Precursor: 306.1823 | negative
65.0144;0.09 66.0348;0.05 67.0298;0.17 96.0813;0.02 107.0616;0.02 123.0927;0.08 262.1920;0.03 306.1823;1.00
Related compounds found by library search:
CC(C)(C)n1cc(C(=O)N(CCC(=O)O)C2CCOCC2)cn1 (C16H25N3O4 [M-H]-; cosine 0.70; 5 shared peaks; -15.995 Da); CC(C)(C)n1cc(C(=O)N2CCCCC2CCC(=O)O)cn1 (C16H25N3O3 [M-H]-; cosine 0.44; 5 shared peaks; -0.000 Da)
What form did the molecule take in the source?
[M-H]-
Composition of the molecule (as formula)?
C16H25N3O3
Annotated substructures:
carboxylic acid, amide, pyrazole
Translate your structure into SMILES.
CC(C)(C)n1cc(C(=O)NC2(C(=O)O)CCCCCC2)cn1
Which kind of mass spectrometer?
Orbitrap ID-X, MSn scans merged into one pseudo-MS2
Energy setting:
merged NCE 20/40/45/60
